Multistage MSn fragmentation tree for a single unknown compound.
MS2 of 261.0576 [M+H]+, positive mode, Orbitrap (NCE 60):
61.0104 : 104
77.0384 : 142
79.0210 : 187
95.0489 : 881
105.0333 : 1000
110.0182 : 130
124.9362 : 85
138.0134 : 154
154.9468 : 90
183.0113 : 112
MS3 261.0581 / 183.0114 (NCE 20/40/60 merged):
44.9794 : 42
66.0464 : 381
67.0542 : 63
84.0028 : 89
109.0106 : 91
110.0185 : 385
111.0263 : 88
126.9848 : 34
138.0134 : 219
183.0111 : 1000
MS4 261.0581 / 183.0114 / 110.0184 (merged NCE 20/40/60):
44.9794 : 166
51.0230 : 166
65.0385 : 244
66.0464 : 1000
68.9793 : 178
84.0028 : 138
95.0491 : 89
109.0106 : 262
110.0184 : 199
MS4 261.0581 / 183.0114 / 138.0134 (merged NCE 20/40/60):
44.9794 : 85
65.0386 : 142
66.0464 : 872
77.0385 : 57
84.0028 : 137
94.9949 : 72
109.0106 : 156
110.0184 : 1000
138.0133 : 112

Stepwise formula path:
C14H13O3S+, minus C6H6 gives C8H7O3S+, minus C2HO3 gives C6H6S+
C14H13O3S+, minus C6H6 gives C8H7O3S+, minus CHO2 gives C7H6OS+
Composition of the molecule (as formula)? C14H12O3S
Chemotaxonomic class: Organooxygen compounds / Carbonyl compounds
Assigned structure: c1ccc(C(=O)c2ccc(C(C)C(=O)O)s2)cc1
Substance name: tiaprofenic acid
